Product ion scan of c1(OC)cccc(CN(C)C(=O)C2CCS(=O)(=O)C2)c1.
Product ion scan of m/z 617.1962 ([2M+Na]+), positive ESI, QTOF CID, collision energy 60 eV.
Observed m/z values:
121.064/5 (C8H9O+)|137.039/8|137.042/9|208.078/2 (C11H14NOS+)|226.090/2 (C11H16NO2S+)|320.093/100 (C14H19NNaO4S+)
CCS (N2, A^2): 233.0
